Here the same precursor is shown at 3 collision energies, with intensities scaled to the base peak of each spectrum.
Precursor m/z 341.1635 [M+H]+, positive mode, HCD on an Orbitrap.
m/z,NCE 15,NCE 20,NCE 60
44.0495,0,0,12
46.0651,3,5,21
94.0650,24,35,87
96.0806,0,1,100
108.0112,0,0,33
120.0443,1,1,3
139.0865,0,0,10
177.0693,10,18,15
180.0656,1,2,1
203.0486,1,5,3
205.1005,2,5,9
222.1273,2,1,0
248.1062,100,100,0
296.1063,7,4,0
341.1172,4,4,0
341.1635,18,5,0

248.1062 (C9H18N3O3S+) dominates at low energy and 96.0806 (C6H10N+) at high energy.
Key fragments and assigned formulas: 248.1062 C9H18N3O3S+, 177.0693 C6H13N2O2S+, 139.0865 C7H11N2O+, 108.0112 C2H6NO2S+, 96.0806 C6H10N+, 94.0650 C6H8N+, 46.0651 C2H8N+, 44.0495 C2H6N+
Which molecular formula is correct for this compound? C15H24N4O3S
Structure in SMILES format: N1(S(=O)(=O)N(C)C)CCC(CNC(=O)Nc2ccccc2)CC1
